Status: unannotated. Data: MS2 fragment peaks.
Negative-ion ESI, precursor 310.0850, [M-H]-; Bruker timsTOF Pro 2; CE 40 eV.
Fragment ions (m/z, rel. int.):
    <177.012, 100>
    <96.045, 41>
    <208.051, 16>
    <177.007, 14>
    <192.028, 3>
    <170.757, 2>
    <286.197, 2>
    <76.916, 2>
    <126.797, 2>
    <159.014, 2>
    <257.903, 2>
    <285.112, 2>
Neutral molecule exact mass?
311.0924
Precursor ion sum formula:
C15H17ClNO4-
Identify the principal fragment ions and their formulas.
177.012 C10H6ClO-, 96.045 C5H6NO-
m/z 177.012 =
C10H6ClO-
From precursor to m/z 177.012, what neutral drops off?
C5H11NO3
Deduce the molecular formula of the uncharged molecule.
C15H18ClNO4
How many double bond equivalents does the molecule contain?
7
Which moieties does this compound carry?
carboxylic acid, amide, methoxy, benzene ring, aryl chloride
Best-matching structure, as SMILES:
COCCN(CC(=O)O)C(=O)C1CC1c1ccccc1Cl
Identify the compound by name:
2-{1-[2-(2-chlorophenyl)cyclopropyl]-N-(2-methoxyethyl)formamido}acetic acid
